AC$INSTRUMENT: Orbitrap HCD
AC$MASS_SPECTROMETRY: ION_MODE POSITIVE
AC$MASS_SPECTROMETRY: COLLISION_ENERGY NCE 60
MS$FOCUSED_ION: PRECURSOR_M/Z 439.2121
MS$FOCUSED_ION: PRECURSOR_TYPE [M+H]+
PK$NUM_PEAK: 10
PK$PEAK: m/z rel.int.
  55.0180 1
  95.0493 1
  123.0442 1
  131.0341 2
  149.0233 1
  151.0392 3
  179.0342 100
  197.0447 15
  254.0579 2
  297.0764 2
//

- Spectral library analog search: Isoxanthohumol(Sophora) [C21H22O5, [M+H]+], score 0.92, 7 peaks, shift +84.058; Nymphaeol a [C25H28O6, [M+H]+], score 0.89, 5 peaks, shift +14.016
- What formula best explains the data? C26H30O6
- Connectivity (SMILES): O=C1CC(c2ccc(O)cc2O)Oc2c(CC(CC=C(C)C)C(=C)C)c(O)cc(OC)c21
- Compound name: Kurarinone
- Most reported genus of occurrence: Sophora
